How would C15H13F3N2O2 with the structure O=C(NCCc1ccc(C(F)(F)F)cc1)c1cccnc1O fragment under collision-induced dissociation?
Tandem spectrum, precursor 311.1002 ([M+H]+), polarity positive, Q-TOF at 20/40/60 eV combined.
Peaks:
> 30 %: [122.024]
5–30 %: [311.100 293.090 173.058 153.052 133.045 121.040 94.029]
≤ 5 %: [271.088 66.034]
Collision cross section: 167.3
